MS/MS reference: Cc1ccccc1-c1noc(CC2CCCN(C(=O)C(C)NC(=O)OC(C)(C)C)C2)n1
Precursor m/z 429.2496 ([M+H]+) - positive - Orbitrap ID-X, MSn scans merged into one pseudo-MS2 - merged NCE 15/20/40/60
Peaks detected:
44.049 22%
80.049 2%
83.049 6%
108.081 5%
109.065 3%
126.091 64%
258.160 34%
329.197 100%
